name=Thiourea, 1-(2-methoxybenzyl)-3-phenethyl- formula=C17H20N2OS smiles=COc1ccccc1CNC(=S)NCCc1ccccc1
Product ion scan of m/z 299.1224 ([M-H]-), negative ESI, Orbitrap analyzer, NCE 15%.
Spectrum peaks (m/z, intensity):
(57.976, 2) = CNS-
(161.072, 24)
(163.034, 7) = C8H7N2S-
(195.060, 100) = C9H11N2OS-
(267.097, 2) = C16H15N2S-
(299.123, 37) = C17H19N2OS-
